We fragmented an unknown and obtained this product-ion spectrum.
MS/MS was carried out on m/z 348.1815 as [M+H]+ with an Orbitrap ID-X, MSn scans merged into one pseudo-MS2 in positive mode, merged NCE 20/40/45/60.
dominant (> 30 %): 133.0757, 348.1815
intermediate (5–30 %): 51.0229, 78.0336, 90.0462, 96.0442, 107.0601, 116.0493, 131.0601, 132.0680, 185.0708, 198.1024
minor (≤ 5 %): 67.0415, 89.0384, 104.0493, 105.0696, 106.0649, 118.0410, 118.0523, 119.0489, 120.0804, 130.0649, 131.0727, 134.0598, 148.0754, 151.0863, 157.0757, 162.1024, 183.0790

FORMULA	C20H21N5O
GROUPS	amide, benzene ring, pyridine, imidazole
SMILES	CN(C(=O)c1ccc(Cn2ccnc2)cc1)C1CN(c2ccccn2)C1
